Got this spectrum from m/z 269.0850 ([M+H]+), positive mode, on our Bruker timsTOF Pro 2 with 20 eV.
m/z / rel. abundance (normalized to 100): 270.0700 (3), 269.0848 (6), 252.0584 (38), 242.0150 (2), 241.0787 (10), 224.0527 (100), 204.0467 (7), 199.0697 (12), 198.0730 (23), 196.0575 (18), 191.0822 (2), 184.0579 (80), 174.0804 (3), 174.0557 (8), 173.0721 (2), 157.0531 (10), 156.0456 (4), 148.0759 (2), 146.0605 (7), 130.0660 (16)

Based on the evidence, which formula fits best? C11H10F2N4O2
Structure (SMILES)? Cc1c(C(N)=O)nnn1-c1ccc(OC(F)F)cc1
Assigned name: 1-[4-(difluoromethoxy)phenyl]-5-methyl-1H-1,2,3-triazole-4-carboxamide
